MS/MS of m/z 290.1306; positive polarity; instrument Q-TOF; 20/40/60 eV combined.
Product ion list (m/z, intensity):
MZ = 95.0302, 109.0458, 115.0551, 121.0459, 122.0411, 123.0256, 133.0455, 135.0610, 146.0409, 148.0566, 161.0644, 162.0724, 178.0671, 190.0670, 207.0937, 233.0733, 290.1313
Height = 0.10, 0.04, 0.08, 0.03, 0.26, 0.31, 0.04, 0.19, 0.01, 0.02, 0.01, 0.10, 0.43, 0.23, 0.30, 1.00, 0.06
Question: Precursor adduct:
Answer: [M+H]+
Question: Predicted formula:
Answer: C15H16FN3O2
Question: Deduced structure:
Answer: O=C(NCCc1coc(-c2ccc(F)cc2)n1)NC1CC1
